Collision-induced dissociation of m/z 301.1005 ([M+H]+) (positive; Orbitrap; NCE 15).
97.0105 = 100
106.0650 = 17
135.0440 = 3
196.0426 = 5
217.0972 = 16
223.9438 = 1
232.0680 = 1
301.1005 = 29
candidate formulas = C16H16N2O2S (-0.1 ppm), C10H15F3N2O5 (-0.3 ppm), C14H10F2N6 (-0.9 ppm), C8H20N4O4S2 (+2.1 ppm), C10H22Cl2N4S (-3.3 ppm); 23 CHNOPSFCl formulas within 5 ppm
formula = C16H16N2O2S
rdbe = 10
smiles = c1(N2CC(C(=O)NCc3cccs3)CC2=O)ccccc1
name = 5-oxo-1-phenyl-N-(thiophen-2-ylmethyl)pyrrolidine-3-carboxamide
